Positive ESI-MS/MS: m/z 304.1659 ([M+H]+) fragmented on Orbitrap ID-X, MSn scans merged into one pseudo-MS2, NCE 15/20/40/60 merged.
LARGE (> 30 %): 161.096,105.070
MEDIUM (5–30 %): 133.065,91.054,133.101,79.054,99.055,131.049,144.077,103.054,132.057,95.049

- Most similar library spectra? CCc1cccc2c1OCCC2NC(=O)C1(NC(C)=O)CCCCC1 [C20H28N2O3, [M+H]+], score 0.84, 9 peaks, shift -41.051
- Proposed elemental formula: C16H21N3O3
- Peak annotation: 161.096 C11H13O+; 133.101 C10H13+; 133.065 C9H9O+; 131.049 C9H7O+; 105.070 C8H9+; 99.055 C4H7N2O+; 91.054 C7H7+; 79.054 C6H7+
- Diagnostic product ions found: 91.054 = benzyl/tropylium
- SMILES: O=C(NC1CCOc2c(CC)cccc21)N1CCNC(=O)C1
